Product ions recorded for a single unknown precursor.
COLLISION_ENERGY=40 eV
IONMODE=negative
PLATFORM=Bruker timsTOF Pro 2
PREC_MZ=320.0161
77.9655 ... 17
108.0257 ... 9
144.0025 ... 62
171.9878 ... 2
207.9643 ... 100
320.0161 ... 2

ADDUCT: [M-H]-
FORMULA: C12H13ClFNO4S
SMILES: O=C(O)C1CCC(NS(=O)(=O)c2cc(F)ccc2Cl)C1
